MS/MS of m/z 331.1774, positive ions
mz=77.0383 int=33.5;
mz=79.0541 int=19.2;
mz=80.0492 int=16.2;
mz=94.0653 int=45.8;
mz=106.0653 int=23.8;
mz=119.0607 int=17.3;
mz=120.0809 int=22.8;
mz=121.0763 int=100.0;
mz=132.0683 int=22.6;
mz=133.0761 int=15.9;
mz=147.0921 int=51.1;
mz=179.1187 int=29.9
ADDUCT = [M+H]+
NEUTRAL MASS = 330.1692
FORMULA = C17H22N4O3
GROUPS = amide, methoxy, pyridine, pyrazole
SMILES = COCCn1cc2c(n1)C(NC(=O)c1cc(OC)ccn1)CCC2
INSTRUMENT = Bruker timsTOF Pro 2
COLLISION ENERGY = 60 eV
CCS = 179.4
